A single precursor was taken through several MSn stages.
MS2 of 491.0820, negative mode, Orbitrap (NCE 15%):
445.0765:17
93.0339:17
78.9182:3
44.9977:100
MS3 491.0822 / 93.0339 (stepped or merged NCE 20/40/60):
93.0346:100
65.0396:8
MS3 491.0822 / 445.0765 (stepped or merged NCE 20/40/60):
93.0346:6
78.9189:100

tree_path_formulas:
C22H24BrN2O6-, minus C16H19BrN2O5 gives C6H5O-
C22H24BrN2O6-, minus CH2O2 gives C21H22BrN2O4-
ADDUCT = [M+HCOO]-
FORMULA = C21H23BrN2O4
SMILES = COc1ccc(Br)c(C(=O)NCC2CCN(C(=O)Oc3ccccc3)CC2)c1
